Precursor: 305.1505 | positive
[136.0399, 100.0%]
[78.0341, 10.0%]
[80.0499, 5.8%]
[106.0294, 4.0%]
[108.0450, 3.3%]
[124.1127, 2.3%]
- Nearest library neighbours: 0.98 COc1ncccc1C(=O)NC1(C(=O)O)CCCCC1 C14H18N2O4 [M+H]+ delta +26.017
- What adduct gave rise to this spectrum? [M+H]+
- Formulas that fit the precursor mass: C16H20N2O4 (+3.0 ppm), C13H24N2O4S (-8.1 ppm), C13H21F5O2 (-9.7 ppm); 30 CHNOPSFCl formulas within 10 ppm
- Anyone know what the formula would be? C16H20N2O4
- Key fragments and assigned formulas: 136.0399 C7H6NO2+, 108.0450 C6H6NO+, 106.0294 C6H4NO+, 80.0499 C5H6N+, 78.0341 C5H4N+
- Structure, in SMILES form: COc1ncccc1C(=O)N1C(C(=O)O)CC2CCCCC21
- What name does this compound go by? 1-(2-methoxypyridine-3-carbonyl)-octahydro-1H-indole-2-carboxylic acid
- Which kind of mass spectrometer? Bruker timsTOF Pro 2
- Energy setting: 40 eV
- CCS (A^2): 167.5
